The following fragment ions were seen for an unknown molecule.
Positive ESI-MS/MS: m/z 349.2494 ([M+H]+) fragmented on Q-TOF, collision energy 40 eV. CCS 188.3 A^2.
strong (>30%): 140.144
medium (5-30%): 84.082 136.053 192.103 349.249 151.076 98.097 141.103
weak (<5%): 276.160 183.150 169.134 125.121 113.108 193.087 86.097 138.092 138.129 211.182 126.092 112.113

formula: C20H32N2O3
smiles: COc1cc(C)ccc1OCCC(=O)NC1CCN(CC(C)C)CC1
